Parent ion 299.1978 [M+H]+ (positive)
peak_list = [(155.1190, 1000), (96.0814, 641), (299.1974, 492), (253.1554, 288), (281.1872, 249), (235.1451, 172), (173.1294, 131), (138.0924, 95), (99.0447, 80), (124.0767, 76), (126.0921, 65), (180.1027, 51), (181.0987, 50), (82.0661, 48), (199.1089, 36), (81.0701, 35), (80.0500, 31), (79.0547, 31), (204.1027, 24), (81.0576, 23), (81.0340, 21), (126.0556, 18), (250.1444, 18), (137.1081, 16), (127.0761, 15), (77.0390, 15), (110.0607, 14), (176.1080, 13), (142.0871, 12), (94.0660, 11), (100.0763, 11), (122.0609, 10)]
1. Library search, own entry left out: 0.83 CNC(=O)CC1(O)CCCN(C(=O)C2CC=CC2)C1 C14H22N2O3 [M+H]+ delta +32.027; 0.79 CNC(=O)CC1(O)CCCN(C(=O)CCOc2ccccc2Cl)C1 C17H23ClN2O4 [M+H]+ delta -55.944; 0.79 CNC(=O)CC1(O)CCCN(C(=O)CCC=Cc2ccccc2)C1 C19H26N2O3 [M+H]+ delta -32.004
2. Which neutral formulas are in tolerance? C15H26N2O4 (+4.2 ppm), C15H26F4O (-4.9 ppm), C13H28F2N2OS (+5.0 ppm), C15H27ClN4 (-6.4 ppm), C20H26O2 (-9.2 ppm); 16 CHNOPSFCl formulas within 10 ppm
3. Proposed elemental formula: C15H26N2O4
4. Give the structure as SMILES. CCOC1CC(C(=O)N2CCCC(O)(CC(=O)NC)C2)C1
5. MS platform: Bruker timsTOF Pro 2
6. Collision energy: 20/40/60 eV combined
